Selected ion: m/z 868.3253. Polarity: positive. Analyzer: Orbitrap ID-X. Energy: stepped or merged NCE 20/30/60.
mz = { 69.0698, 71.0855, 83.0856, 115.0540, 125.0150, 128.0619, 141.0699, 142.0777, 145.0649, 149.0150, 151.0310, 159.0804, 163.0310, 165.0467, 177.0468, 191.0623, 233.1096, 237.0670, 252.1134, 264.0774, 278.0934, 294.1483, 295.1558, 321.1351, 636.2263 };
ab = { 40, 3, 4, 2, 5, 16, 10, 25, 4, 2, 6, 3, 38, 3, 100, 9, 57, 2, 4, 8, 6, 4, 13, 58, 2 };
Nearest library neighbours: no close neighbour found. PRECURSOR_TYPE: [M+H]+. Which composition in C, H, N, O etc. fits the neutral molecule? C45H50ClN7O7S. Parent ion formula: C45H51ClN7O7S+. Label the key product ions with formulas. 233.1096 C15H18Cl+; 125.0150 C7H6Cl+; 69.0698 C5H9+. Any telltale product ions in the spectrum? 125.0150 = chlorobenzyl; 69.0698 = prenyl cation. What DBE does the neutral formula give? 24. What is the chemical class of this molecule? Piperazines. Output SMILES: CC1(C)CCC(CN2CCN(c3ccc(C(=O)NS(=O)(=O)c4ccc(NCC5CCOCC5)c([N+](=O)[O-])c4)c(Oc4cnc5[nH]ccc5c4)c3)CC2)=C(c2ccc(Cl)cc2)C1. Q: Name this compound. Venetoclax.
